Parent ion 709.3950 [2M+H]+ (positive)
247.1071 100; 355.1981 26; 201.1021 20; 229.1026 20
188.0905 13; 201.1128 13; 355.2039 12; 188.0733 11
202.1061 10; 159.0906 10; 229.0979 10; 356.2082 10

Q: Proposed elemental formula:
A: C21H26N2O3
Q: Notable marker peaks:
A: 159.0906 = tryptophan immonium
Q: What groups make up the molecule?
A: ester; amide; benzene ring; indole
Q: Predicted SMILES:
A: CC(=O)NC(Cc1c[nH]c2ccccc12)C(=O)OCC1CC2CCC1C2
Q: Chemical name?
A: {bicyclo[2.2.1]heptan-2-yl}methyl 2-acetamido-3-(1H-indol-3-yl)propanoate
Q: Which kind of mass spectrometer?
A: Bruker timsTOF Pro 2
Q: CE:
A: 40 eV
Q: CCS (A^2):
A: 280.0
